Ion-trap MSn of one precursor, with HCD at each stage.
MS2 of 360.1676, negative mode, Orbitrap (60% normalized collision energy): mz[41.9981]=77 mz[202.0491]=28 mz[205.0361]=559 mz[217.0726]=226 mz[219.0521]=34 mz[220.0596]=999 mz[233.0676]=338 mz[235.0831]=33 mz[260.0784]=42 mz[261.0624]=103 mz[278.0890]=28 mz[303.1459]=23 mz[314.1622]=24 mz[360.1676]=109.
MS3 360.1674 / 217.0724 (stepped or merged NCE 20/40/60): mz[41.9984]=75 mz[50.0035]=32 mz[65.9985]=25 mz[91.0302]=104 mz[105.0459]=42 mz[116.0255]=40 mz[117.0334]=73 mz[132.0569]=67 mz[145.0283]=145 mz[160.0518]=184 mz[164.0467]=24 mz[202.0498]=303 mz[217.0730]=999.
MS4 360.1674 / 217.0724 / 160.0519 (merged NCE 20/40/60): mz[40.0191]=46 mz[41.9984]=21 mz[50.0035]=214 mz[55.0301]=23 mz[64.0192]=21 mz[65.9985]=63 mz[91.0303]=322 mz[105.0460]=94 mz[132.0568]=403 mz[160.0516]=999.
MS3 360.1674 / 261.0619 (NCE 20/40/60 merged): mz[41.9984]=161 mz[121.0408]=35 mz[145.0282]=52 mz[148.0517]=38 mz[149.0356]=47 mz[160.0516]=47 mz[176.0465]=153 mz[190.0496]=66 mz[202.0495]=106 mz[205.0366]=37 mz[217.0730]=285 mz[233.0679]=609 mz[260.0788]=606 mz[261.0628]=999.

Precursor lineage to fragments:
C17H22N5O4-, minus C7H13NO2 gives C10H9N4O2-
C17H22N5O4-, minus C6H13N gives C11H9N4O4-
adduct	[M-H]-
formula	C17H23N5O4
smiles	Cn1c(=O)c2nc(CCC(=O)NC3CCCCC3)c(=O)[nH]c2n(C)c1=O
name	N-cyclohexyl-3-(7-hydroxy-1,3-dimethyl-2,4-dioxo-1,2,3,4-tetrahydropteridin-6-yl)propanamide
